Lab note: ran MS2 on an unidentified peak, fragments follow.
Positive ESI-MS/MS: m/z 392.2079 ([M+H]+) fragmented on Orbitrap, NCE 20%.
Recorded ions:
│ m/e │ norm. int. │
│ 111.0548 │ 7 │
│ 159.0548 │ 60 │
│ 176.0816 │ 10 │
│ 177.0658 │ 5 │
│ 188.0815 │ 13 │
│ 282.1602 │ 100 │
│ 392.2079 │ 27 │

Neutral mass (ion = [M+H]+): 392.2079 - 1.0073 = 391.2006 Da.
Only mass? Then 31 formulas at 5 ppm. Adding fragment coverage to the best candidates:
C22H25N5O2 -0.5 ppm, 100%
C14H29N7O4S +1.2 ppm, 85%
C15H30F4N3O2P -1.4 ppm, 82%
C19H26FN5O3 -3.4 ppm, 100%
C20H30N3O3P -4.7 ppm, 100%
Parsimony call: C22H25N5O2 (-0.5 ppm, RDBE 13) beats C19H26FN5O3, which covers the fragments equally but needs more heteroatom kinds.
Given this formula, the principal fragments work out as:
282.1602 C17H20N3O+, loss of C5H6N2O
188.0815 C10H10N3O+, loss of C12H16N2O
176.0816 C9H10N3O+, loss of C13H16N2O
159.0548 C9H7N2O+, loss of C13H19N3O
111.0548 C5H7N2O+, loss of C17H19N3O
Bond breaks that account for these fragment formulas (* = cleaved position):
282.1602 *CC12CCCC1CN(C(=O)c1nn(C)c3ccccc13)C2
176.0816 *N(*)C(=O)c1nn(C)c2ccccc12
159.0548 *C(=O)c1nn(C)c2ccccc12
111.0548 *Oc1ncc(C)cn1
Hence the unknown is Cc1cnc(OCC23CCCC2CN(C(=O)c2nn(C)c4ccccc24)C3)nc1, corresponding to C22H25N5O2.
